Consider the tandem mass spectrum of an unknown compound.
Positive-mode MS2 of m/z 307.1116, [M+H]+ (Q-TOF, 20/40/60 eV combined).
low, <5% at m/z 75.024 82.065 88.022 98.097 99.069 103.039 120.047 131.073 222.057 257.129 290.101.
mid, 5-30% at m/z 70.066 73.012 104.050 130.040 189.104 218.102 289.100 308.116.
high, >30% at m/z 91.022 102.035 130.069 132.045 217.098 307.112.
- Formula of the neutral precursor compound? C15H18N2O3S
- What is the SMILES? CC1CN(C(=O)COc2ccc(C#N)cc2)CC(C)S1=O
